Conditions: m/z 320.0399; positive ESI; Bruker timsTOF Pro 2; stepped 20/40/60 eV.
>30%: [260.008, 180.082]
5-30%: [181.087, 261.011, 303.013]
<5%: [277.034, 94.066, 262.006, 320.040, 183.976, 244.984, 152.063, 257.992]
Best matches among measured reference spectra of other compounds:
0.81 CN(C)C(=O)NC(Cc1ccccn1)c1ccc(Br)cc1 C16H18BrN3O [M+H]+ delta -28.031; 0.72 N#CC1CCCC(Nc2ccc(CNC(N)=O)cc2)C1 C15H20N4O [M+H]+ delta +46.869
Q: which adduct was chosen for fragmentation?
[M+H]+
Mass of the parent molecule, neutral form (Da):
319.0320
What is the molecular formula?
C14H14BrN3O
Label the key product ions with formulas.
303.013 C14H12BrN2O+; 277.034 C13H14BrN2+; 260.008 C13H11BrN+; 180.082 C13H10N+; 94.066 C6H8N+
Losses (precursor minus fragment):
H3N (ammonia) to 303.013, CHNO (isocyanic acid) to 277.034
Index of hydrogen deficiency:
9
In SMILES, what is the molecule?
C(N)(=O)NC(Cc1ccccn1)c1ccc(Br)cc1
